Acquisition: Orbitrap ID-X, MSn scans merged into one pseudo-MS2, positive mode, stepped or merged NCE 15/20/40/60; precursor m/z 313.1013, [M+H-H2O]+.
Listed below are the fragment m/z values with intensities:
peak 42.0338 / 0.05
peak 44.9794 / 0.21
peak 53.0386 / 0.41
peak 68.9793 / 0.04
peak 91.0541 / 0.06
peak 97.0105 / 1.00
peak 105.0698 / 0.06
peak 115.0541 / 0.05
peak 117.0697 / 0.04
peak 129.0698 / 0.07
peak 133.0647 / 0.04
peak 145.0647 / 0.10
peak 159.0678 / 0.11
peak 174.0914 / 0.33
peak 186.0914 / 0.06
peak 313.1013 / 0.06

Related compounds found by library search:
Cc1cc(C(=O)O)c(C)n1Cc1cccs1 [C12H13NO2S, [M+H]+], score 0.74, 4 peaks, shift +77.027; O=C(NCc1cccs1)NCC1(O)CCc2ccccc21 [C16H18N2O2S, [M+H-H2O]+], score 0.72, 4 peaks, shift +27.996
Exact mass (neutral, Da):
330.1038
Formulas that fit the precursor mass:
C15H12F2N6O (+1.6 ppm), C17H18N2O3S (+2.3 ppm), C13H22F3O2PS (+4.7 ppm); 35 CHNOPSFCl formulas within 5 ppm
Elemental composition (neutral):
C17H18N2O3S
Precursor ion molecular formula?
C17H17N2O2S+
Formula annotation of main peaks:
186.0914 C12H12NO+; 174.0914 C11H12NO+; 159.0678 C10H9NO+; 145.0647 C10H9O+; 129.0698 C10H9+; 105.0698 C8H9+; 97.0105 C5H5S+; 91.0541 C7H7+
Identify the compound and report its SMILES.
CC(O)(CNC(=O)NCc1cccs1)c1cc2ccccc2o1
